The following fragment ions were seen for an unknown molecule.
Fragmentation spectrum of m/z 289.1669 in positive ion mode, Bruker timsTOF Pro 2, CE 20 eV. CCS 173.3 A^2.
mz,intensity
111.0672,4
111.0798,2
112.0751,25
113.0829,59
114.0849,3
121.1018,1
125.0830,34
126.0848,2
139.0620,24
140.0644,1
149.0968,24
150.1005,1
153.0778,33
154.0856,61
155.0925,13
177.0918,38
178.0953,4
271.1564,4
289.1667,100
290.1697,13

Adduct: [M+H]+
Formula: C15H20N4O2
Groups: amide; benzene ring
Smiles: Cc1cc(C)c(OCC(=O)Nc2nc(C)nn2C)c(C)c1
